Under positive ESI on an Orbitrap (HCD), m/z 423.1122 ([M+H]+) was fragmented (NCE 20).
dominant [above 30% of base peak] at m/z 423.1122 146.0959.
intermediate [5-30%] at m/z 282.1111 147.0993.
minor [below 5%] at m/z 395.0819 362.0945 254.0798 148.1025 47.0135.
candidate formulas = C21H18N4O4S (+0.1 ppm), C12H21ClF6N2O5 (+1.4 ppm), C11H24FN4O8PS (+3.0 ppm), C23H19ClN2O4 (+3.8 ppm), C12H25Cl2FN6O3S (-4.9 ppm); 122 CHNOPSFCl formulas within 5 ppm
formula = C21H18N4O4S
precursor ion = C21H19N4O4S+
rdbe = 15
smiles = CCOC(=O)c1cnc2ccc(-c3cncc(NS(=O)(=O)c4ccccc4)c3)cn12
